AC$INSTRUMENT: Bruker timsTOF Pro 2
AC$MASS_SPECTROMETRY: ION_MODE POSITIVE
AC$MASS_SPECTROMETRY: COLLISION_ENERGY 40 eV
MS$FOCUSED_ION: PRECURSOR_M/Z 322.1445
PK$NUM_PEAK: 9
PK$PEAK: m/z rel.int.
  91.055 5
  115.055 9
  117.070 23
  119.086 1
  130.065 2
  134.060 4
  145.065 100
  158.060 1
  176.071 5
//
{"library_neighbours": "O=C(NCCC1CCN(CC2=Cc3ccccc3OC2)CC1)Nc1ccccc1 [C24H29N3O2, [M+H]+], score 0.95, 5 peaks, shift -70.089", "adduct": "[M+H]+", "candidate_formulas": "C13H19N7OS (+0.1 ppm), C13H25ClN3O2P (-0.2 ppm), C20H19NO3 (+2.3 ppm), C12H23N3O5S (+4.3 ppm); 39 CHNOPSFCl formulas within 10 ppm", "formula": "C20H19NO3", "smiles": "O=C(Nc1ccc(C2CC2C(=O)O)cc1)c1ccc2c(c1)CCC2"}
